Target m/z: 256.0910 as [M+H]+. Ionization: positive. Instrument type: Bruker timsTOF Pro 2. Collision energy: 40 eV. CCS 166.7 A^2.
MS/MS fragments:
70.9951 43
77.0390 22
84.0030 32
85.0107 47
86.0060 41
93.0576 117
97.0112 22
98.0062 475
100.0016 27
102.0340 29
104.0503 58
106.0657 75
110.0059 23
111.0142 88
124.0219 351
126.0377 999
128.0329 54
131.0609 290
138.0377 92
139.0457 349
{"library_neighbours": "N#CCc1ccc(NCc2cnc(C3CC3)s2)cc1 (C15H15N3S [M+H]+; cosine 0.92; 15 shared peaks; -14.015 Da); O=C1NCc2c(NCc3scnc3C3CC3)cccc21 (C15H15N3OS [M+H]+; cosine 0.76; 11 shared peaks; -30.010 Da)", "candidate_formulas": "C14H13N3S (+2.8 ppm), C16H11F2N (-8.8 ppm), C16H14ClN (+8.8 ppm); 17 CHNOPSFCl formulas within 10 ppm", "formula": "C14H13N3S", "precursor_ion": "C14H14N3S+", "smiles": "N#Cc1ccc(NCc2cnc(C3CC3)s2)cc1"}
